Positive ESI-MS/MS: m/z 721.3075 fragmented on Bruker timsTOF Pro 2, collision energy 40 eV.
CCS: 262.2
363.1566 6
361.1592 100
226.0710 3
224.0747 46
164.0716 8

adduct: [2M+H]+
formula: C19H24N2O3S
fragments: 224.0747 C11H14NO2S+, 164.0716 C9H10NO2+
smiles: COc1ccccc1N(C)C(=O)c1sc(NC(=O)C(C)(C)C)cc1C
